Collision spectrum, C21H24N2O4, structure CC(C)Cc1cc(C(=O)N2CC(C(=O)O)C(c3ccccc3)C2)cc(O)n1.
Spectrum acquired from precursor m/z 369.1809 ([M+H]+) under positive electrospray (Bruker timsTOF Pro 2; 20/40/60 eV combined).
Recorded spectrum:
m/e: 369.1818 351.1710 297.1602 178.0868 151.0987 150.0917 144.0812 129.0699 109.0522 108.0444 107.0855 105.0699 94.0288 91.0543
I: 100 3 3 19 3 6 4 3 6 5 3 3 17 4
label: [C21H25N2O4+] [C21H23N2O3+] [C18H21N2O2+] [C10H12NO2+] - [C9H12NO+] [C10H10N+] [C10H9+] [C6H7NO+] [C6H6NO+] [C8H11+] [C8H9+] [C5H4NO+] [C7H7+]
